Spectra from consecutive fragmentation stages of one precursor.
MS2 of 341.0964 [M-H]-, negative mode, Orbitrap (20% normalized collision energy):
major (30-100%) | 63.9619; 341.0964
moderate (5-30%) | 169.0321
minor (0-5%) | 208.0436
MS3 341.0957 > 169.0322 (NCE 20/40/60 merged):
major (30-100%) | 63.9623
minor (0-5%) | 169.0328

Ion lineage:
C18H17N2O3S- -(C10H8N2O)-> C8H9O2S-
FORMULA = C18H18N2O3S
SMILES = c1ccc(C)cc1CS(=O)(=O)NCc1ccc(-c2ccco2)nc1
